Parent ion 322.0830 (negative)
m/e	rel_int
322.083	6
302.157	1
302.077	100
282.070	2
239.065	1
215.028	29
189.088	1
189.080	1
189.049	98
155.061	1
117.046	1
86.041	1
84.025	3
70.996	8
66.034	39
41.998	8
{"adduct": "[M-H]-", "neutral_mass": "323.0904", "candidate_formulas": "C15H15F2N3OS (-0.4 ppm), C8H19ClFN3O7 (+2.2 ppm), C16H16F2NO2P (+5.0 ppm); 31 CHNOPSFCl formulas within 5 ppm", "formula": "C15H15F2N3OS", "fragments": "302.077 C15H13FN3OS-; 215.028 C11H7N2OS-; 189.049 C10H9N2S-; 66.034 C4H4N-; 41.998 CNO-", "groups": "urea; benzene ring; pyrrolidine; thiazole", "name": "3,3-difluoro-N-[4-(4-methyl-1,3-thiazol-2-yl)phenyl]pyrrolidine-1-carboxamide", "smiles": "Cc1csc(-c2ccc(NC(=O)N3CCC(F)(F)C3)cc2)n1", "instrument": "Orbitrap ID-X", "collision_energy": "NCE 30%"}
